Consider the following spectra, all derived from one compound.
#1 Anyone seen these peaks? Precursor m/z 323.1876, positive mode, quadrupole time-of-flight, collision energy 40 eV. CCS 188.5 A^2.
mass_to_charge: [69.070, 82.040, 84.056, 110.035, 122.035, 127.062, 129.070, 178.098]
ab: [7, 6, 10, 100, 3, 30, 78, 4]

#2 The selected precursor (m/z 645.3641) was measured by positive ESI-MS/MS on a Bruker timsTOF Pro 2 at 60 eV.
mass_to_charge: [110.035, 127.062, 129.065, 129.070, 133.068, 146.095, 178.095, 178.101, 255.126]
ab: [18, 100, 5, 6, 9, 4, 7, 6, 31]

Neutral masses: 322.1803 from 323.1876 as [M+H]+, 322.1784 from 645.3641 as [2M+H]+.
- Candidate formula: C19H22N4O
- For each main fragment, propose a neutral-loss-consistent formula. from the [2M+H]+ precursor, 255.126 C14H15N4O+; 146.095 C10H12N+; 129.070 C10H9+; 110.035 C4H4N3O+
- Structure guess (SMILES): CC(C1CC1)n1cc(NC(=O)N2C3CCC2c2ccccc23)cn1
